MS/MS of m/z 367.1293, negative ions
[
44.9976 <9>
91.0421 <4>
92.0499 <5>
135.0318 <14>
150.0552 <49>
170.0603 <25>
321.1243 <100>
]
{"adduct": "[M+HCOO]-", "candidate_formulas": "C7H18F4N8S (-0.1 ppm), C13H19N6O2P (+1.2 ppm), C19H18N2O3 (-2.0 ppm), C12H23F4O3P (-3.1 ppm); 25 CHNOPSFCl formulas within 5 ppm", "formula": "C19H18N2O3", "groups": "ester; amide; methoxy; benzene ring; indole", "name": "METHYL 3-[3-(1H-INDOL-4-YL)PROPANAMIDO]BENZOATE", "smiles": "COC(=O)c1cccc(NC(=O)CCc2cccc3[nH]ccc23)c1", "instrument": "Orbitrap ID-X", "collision_energy": "merged NCE 15/20/60"}
